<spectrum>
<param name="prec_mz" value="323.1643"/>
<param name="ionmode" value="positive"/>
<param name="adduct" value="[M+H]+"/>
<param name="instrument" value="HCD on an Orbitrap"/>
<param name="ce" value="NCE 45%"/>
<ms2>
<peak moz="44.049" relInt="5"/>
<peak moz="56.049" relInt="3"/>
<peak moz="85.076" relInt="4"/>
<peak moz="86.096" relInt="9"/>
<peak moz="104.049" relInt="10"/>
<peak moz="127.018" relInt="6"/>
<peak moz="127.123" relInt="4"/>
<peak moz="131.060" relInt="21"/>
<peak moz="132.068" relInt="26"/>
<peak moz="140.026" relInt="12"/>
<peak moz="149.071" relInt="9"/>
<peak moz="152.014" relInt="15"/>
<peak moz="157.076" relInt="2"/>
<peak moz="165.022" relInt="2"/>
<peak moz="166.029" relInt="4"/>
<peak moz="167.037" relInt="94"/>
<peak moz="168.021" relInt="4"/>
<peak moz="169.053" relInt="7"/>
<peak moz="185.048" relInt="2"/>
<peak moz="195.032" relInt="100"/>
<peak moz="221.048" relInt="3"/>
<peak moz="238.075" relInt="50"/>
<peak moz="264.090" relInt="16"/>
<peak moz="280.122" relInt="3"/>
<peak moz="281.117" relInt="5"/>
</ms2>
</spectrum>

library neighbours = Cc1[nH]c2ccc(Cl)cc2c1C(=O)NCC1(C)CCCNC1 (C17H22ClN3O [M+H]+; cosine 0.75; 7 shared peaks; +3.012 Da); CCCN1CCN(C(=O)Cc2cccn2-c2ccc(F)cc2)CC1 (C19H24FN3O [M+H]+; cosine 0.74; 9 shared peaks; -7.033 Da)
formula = C16H23ClN4O
smiles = CC(C)N1CCN(C(=O)c2cc(NC3CC3)ncc2Cl)CC1
